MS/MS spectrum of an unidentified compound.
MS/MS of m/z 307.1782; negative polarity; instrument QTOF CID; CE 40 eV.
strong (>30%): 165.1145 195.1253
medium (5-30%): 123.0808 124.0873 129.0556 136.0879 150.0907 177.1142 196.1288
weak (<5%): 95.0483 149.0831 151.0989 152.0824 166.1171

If [M-H]- is correct, the neutral compound is 307.1782 + 1.0073 = 308.1855 Da.
15 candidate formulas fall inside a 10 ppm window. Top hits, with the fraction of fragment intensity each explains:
C15H24N4O3 +2.1 ppm, 95%
C13H21FN8 -6.0 ppm, 91%
C10H22F2N8O -9.7 ppm, 92%
C13H23F3N4O +10.0 ppm, 92%
Since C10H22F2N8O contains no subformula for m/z 129.0556, and C15H24N4O3 yields C6H9O3-, the latter is preferred.
Taking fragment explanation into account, C15H24N4O3 ranks highest (+2.1 ppm; RDBE 6).
Diagnostic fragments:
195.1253 C9H15N4O-, loss of C6H8O2
177.1142 C9H13N4-, loss of C6H10O3
165.1145 C8H13N4-, loss of C7H10O3
152.0824 C7H10N3O-, loss of C8H13NO2
150.0907 C9H12NO-, loss of C6H11N3O2
149.0831 C7H9N4-, loss of C8H14O3
136.0879 C7H10N3-, loss of C8H13NO3
129.0556 C6H9O3-, loss of C9H14N4
124.0873 C6H10N3-, loss of C9H13NO3
Record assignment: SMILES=CCCc1n[nH]c(C2CN(C(=O)COCC3CC3)CCO2)n1; formula=C15H24N4O3
